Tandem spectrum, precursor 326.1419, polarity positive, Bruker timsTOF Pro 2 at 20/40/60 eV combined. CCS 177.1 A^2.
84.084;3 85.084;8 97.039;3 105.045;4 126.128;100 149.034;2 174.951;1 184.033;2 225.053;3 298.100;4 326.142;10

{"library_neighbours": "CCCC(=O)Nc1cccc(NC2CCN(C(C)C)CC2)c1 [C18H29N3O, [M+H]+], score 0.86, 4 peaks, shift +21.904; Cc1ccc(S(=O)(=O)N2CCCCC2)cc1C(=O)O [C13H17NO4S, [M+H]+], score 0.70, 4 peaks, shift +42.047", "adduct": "[M+Na]+", "candidate_formulas": "C11H24ClF2N3O2 (+0.6 ppm), C12H22FN5OS (-0.8 ppm), C15H21N5S (+3.0 ppm), C12H25N5S2 (-8.1 ppm); 20 CHNOPSFCl formulas within 10 ppm", "formula": "C15H21N5S", "precursor_ion": "C15H21N5NaS+", "smiles": "C1CC(C)CCN1CCSc1n[nH]c(-c2ccccn2)n1", "name": "2-(3-{[2-(4-methylpiperidin-1-yl)ethyl]sulfanyl}-1H-1,2,4-triazol-5-yl)pyridine"}
